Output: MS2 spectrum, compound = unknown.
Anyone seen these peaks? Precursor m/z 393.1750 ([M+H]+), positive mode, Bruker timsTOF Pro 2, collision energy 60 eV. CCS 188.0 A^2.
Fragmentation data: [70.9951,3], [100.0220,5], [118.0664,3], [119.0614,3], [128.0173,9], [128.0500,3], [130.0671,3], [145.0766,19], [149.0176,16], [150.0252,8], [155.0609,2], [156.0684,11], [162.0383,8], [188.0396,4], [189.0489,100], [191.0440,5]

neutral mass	392.1671
precursor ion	C22H25N4OS+
fragments	189.0489 C10H9N2S+; 162.0383 C9H8NS+; 150.0252 C7H6N2S+; 145.0766 C9H9N2+; 100.0220 C4H6NS+
formula	C22H24N4OS
rdbe	13
groups	amide; tertiary amine; benzene ring; pyridine; pyrrolidine; thiazole
smiles	CC(=O)N(c1ccccc1)c1nc(CN2CCC(Cc3ccncc3)C2)cs1
